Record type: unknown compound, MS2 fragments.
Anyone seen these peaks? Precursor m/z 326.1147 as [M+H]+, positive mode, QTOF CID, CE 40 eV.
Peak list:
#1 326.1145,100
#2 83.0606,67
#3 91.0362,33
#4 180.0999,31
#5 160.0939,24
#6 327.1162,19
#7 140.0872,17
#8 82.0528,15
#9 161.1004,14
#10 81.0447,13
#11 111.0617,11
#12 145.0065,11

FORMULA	C12H18F3N3O2S
SMILES	C1N(S(=O)(=O)c2ccnn2C)CCC(C(F)(F)F)C1(C)C
NAME	3,3-dimethyl-1-[(1-methyl-1H-pyrazol-5-yl)sulfonyl]-4-(trifluoromethyl)piperidine
